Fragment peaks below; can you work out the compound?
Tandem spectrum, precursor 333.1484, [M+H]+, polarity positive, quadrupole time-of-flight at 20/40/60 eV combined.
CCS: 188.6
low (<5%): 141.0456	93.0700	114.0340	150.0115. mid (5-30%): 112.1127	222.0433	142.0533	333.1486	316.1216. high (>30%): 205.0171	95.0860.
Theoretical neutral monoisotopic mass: 332.1404. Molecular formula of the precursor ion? C17H22ClN4O+. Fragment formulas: 316.1216 C17H19ClN3O+, 222.0433 C10H9ClN3O+, 205.0171 C10H6ClN2O+, 142.0533 C9H6N2+, 141.0456 C9H5N2+, 112.1127 C7H14N+, 95.0860 C7H11+. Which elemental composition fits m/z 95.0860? C7H11+. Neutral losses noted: H3N (ammonia) to 316.1216. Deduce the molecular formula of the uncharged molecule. C17H21ClN4O. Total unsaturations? 9. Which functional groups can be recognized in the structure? amide; primary amine; benzene ring; pyrazole; aryl chloride. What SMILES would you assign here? NCC1CCC(NC(=O)c2ccn(-c3ccc(Cl)cc3)n2)CC1. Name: 1-(4-chlorophenyl)-N-[(1r,4r)-4-(aminomethyl)cyclohexyl]-1H-pyrazole-3-carboxamide.
